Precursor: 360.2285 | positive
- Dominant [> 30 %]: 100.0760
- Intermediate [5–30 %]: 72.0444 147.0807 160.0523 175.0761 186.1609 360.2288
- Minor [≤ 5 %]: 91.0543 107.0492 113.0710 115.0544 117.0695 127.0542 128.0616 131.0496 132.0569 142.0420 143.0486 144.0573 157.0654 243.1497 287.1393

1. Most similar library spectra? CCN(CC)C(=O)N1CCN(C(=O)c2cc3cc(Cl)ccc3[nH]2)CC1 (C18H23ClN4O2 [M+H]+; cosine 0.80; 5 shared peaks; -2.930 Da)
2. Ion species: [M+H]+
3. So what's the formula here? C20H29N3O3
4. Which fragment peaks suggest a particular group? 91.0543 = benzyl/tropylium
5. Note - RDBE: 8
6. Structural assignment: CCN(CC)C(=O)N1CCN(C(=O)C2CC2c2cccc(OC)c2)CC1
7. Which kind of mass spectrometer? Bruker timsTOF Pro 2
8. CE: stepped 20/40/60 eV
9. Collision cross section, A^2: 182.3
